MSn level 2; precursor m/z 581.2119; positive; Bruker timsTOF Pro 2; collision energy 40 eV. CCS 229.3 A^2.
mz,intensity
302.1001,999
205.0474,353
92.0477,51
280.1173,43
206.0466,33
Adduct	[2M+Na]+
Formula	C14H17NO5
Smiles	COc1ccccc1OCC(=O)NC1(C(=O)O)CCC1
